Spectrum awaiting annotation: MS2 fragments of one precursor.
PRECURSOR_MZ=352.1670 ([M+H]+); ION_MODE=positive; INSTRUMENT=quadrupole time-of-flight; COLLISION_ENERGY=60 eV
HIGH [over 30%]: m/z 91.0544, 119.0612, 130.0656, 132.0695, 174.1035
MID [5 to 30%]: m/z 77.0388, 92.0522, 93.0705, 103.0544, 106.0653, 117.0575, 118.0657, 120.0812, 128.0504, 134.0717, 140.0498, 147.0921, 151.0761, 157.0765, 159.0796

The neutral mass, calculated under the [M+H]+ assumption, is 352.1670 - 1.0073 = 351.1597 Da.
Taking C20H21N3O3 from the 49 candidates at 10 ppm (+4.1 ppm error, RDBE 12).
Major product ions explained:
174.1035 C10H12N3+, loss of C10H10O3
130.0656 C9H8N+, loss of C11H14N2O3
120.0812 C8H10N+, loss of C12H12N2O3
91.0544 C7H7+, loss of C13H15N3O3; benzyl/tropylium
77.0388 C6H5+, loss of C14H17N3O3; phenyl
So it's COc1cccc(OC)c1CC(=O)Nc1c(C)cnn1-c1ccccc1, which fits C20H21N3O3.
